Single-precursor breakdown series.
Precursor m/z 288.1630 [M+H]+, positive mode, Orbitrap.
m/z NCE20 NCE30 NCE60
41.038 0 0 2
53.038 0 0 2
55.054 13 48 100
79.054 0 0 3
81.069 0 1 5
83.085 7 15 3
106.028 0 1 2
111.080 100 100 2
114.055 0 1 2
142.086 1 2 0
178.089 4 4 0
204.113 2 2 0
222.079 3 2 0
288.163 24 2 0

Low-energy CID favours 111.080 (C7H11O+), whereas high-energy CID favours 55.054 (C4H7+).
Interpreted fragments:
111.080 C7H11O+, 83.085 C6H11+, 55.054 C4H7+
Best-fit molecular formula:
C14H25NO3S
Best-matching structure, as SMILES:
CCCC1(C(=O)N2CCCC(S(C)(=O)=O)CC2)CC1
